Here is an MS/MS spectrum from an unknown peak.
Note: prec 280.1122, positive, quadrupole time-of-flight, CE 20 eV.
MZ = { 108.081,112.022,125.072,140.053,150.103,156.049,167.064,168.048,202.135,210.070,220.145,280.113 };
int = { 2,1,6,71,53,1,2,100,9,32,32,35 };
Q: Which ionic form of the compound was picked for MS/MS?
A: [M+H]+
Q: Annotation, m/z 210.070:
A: C9H12N3OS+
Q: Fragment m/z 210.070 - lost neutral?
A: C4H6O
Q: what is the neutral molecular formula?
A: C13H17N3O2S
Q: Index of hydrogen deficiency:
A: 7
Q: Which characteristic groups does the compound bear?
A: thiazole
Q: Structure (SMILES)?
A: CC(C)c1nc(Cn2c3c(sc2=O)CCCC3)no1
